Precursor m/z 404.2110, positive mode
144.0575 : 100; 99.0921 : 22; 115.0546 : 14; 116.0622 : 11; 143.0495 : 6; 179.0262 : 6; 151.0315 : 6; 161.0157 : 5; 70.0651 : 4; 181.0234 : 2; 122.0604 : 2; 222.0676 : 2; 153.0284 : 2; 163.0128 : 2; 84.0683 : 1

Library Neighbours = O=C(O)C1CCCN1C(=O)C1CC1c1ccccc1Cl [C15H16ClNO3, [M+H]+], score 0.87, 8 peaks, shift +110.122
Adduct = [M+H]+
Neutral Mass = 403.2027
Candidate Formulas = C22H30ClN3O2 (+2.7 ppm), C17H36ClFNO4P (-4.3 ppm), C18H36Cl2FNO3 (-4.7 ppm), C14H31F2N5O4S (-6.8 ppm), C22H27F2N3O2 (-8.5 ppm); 79 CHNOPSFCl formulas within 10 ppm
Formula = C22H30ClN3O2
Rdbe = 9
Groups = amide; tertiary amine; benzene ring; piperazine; aryl chloride
Smiles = O=C(CN1CCN(C(=O)C2CC2c2cccc(Cl)c2)CC1)N1CCCCCC1
Name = 1-(azepan-1-yl)-2-{4-[2-(3-chlorophenyl)cyclopropanecarbonyl]piperazin-1-yl}ethan-1-one
Instrument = Bruker timsTOF Pro 2
Collision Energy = 60 eV
Ccs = 209.0
